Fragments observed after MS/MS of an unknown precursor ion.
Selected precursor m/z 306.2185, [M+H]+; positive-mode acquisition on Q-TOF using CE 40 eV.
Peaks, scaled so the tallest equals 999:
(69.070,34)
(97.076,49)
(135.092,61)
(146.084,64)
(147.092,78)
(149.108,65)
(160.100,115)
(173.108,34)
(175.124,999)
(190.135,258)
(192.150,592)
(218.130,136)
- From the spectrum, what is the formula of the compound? C17H27N3O2
- Any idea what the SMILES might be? Cc1cc(C)nc(C2CCN(C(=O)CC(O)C(C)C)CC2)n1
